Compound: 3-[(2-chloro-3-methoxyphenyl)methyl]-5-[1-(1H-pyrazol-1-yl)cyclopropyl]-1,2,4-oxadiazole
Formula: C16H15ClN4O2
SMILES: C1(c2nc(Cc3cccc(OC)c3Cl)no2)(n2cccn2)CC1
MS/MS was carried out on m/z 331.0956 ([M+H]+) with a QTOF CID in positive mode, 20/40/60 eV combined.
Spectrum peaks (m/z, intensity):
S (above 30% of base peak): 155.0268 [C8H8ClO+],107.0614,331.0966 [C16H16ClN4O2+],105.0346 [C7H5O+]. M (5-30%): 125.0162 [C7H6Cl+],180.0296,80.0508,296.1279 [C16H16N4O2+],112.0040,81.0464 [C4H5N2+],89.0394 [C7H5+],179.0359.
